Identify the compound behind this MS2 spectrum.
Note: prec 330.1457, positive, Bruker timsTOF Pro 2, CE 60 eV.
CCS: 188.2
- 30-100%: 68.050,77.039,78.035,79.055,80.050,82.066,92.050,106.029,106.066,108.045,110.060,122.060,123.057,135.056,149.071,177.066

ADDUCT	[M+H]+
FORMULA	C17H19N3O4
SMILES	Cc1noc(C)c1CCC(=O)Nc1ccc2c(c1)NC(=O)C(C)O2
NAME	3-(3,5-dimethyl-1,2-oxazol-4-yl)-N-(2-methyl-3-oxo-3,4-dihydro-2H-1,4-benzoxazin-6-yl)propanamide
